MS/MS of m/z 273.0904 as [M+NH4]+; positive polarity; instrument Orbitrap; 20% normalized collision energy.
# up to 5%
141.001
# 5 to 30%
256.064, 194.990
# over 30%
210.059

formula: C11H13NO4S
precursor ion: C11H17N2O4S+
neutral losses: H3N (ammonia from the adduct) to 256.064
class: Organic acids and derivatives > Carboxylic acids and derivatives
groups: carboxylic acid; sulfonamide; benzene ring; pyrrolidine
smiles: c1(S(=O)(=O)N2CCCC2C(=O)O)ccccc1
